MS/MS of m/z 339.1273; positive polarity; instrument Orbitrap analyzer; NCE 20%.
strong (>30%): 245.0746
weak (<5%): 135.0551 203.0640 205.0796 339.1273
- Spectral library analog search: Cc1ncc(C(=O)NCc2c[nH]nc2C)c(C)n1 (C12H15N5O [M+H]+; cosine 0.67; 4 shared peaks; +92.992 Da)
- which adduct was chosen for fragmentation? [M+H]+
- Elemental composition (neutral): C18H18N4OS
- Identify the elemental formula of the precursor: C18H19N4OS+
- Tentative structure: c1(-n2c(SCC(=O)Nc3ccccn3)nc(C)c2C)ccccc1
- Name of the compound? 2-[(4,5-dimethyl-1-phenyl-1H-imidazol-2-yl)sulfanyl]-N-(2-pyridinyl)acetamide
